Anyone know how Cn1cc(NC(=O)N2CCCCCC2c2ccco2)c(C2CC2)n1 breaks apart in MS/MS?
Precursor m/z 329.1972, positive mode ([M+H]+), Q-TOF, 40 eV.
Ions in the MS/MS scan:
80.0498 : 0.027 C5H6N+
81.0341 : 0.082 C5H5O+
95.0604 : 0.028 C5H7N2+
97.0764 : 0.023 C5H9N2+
98.0970 : 0.054 C6H12N+
109.0765 : 0.033 C6H9N2+
119.0606 : 0.041 C7H7N2+
121.0765 : 0.022 C7H9N2+
122.0713 : 0.034 C6H8N3+
123.0554 : 0.022 C6H7N2O+
136.0509 : 0.398 C6H6N3O+
137.0716 : 0.033 C7H9N2O+
146.0716 : 0.023 C8H8N3+
149.0585 : 0.055 C9H9O2+
164.0823 : 1.000 C8H10N3O+
